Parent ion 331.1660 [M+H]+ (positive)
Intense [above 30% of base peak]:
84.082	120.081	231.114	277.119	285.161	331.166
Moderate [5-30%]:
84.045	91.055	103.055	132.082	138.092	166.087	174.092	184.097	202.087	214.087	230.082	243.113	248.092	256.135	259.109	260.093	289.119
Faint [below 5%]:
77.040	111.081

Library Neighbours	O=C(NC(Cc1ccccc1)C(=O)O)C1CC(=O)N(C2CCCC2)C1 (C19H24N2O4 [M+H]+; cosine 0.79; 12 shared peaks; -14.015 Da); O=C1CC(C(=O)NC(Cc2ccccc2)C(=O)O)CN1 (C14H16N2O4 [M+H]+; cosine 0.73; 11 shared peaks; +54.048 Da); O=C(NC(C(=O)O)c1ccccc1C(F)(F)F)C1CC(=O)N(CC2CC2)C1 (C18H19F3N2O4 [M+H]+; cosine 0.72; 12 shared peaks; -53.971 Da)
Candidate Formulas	C9H24FN6O4P (+2.0 ppm), C18H22N2O4 (+2.3 ppm), C16H27O5P (-2.7 ppm), C14H26F3O3P (+4.7 ppm), C13H22F4N2O3 (+6.3 ppm); 48 CHNOPSFCl formulas within 10 ppm
Formula	C18H22N2O4
Neutral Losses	CH2O2 (formic acid (or H2O + CO)) to 285.161
Diagnostic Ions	120.081 = phenylalanine immonium
Smiles	O=C(NC(Cc1ccccc1)C(=O)O)C1CC(=O)N(CC2CC2)C1
Instrument	Bruker timsTOF Pro 2
Collision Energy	stepped 20/40/60 eV
Ccs	179.1
